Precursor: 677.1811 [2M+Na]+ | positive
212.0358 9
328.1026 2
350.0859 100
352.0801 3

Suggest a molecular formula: C15H21NO3S2
Connectivity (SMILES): CC1(C)CN(C(=O)CC2CCS(=O)(=O)C2)C1c1cccs1
Instrument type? Bruker timsTOF Pro 2
Which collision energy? 40 eV
Collision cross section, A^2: 257.8
